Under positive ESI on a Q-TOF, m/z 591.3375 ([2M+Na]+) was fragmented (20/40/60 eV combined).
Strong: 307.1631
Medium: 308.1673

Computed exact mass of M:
284.1736
Top-ranked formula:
C14H24N2O4
What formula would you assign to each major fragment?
307.1631 C14H24N2NaO4+
